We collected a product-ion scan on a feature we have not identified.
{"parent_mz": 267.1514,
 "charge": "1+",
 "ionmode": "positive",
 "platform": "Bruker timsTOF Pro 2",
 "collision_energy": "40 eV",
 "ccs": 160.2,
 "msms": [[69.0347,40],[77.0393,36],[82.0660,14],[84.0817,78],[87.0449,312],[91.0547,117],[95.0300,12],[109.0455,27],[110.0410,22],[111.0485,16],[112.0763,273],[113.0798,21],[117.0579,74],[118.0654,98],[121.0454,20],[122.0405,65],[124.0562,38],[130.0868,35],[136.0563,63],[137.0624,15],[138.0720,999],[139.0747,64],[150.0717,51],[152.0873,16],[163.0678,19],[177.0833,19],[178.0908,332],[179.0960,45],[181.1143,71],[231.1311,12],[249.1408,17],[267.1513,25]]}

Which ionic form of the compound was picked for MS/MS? [M+H]+. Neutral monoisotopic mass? 266.1431. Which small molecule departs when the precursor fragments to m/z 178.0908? C4H9O2. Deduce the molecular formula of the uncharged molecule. C14H19FN2O2. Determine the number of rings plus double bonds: 6. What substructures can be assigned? carboxylic acid; tertiary amine; aniline nitrogen; benzene ring; piperazine; aryl fluoride. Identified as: 4-[4-(2-fluorophenyl)piperazin-1-yl]butanoic acid. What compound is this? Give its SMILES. O=C(O)CCCN1CCN(c2ccccc2F)CC1.
